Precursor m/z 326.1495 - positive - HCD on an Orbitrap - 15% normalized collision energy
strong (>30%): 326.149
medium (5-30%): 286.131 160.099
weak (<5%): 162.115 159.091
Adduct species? [M+H]+. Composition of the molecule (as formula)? C18H19N3O3. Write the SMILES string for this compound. N#CCOc1coc(CN2CCN(c3ccccc3)CC2)cc1=O.
